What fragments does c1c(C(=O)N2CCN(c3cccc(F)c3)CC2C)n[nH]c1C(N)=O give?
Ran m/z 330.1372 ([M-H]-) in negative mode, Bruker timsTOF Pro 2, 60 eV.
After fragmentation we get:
```
67.031(12) [C3H3N2-]
80.051(5) [C5H6N-]
90.035(13) [C6H4N-]
90.040(2)
110.036(14) [C4H4N3O-]
110.042(23) [C6H5FN-]
114.034(3) [C8H4N-]
114.036(11)
116.051(3)
134.042(100) [C8H5FN-]
136.059(2) [C8H7FN-]
150.071(6) [C9H9FN-]
```
